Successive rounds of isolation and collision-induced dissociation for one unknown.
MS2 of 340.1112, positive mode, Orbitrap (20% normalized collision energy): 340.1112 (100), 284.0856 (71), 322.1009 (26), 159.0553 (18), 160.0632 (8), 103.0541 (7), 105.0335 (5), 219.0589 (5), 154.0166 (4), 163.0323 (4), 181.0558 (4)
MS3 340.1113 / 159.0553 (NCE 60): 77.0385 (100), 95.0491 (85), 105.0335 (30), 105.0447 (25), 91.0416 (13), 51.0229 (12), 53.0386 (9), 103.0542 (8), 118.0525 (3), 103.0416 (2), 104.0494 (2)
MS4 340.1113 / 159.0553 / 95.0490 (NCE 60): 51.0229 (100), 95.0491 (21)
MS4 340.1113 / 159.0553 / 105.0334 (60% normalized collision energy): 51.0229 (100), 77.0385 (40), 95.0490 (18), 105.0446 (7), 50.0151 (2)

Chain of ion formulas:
C18H18N3O2S+, minus C9H11NOS gives C9H7N2O+, minus C2H2N2 gives C7H5O+
Q: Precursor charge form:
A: [M+H]+
Q: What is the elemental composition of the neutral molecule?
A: C18H17N3O2S
Q: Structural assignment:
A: CCC(=O)Nc1ccc(SCc2nnc(-c3ccccc3)o2)cc1
Q: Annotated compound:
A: N-(4-{[(5-PHENYL-1,3,4-OXADIAZOL-2-YL)METHYL]SULFANYL}PHENYL)PROPANAMIDE
